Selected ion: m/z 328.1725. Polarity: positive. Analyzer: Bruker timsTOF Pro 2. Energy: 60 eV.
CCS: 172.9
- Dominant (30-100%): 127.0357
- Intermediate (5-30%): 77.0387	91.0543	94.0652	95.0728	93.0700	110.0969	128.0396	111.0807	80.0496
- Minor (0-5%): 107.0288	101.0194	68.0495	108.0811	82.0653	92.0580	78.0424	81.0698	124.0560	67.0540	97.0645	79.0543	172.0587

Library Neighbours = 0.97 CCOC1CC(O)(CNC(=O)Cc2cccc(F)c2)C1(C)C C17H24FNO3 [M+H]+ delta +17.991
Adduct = [M+H]+
Formula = C17H23F2NO3
Smiles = CCOC1CC(O)(CNC(=O)Cc2c(F)cccc2F)C1(C)C
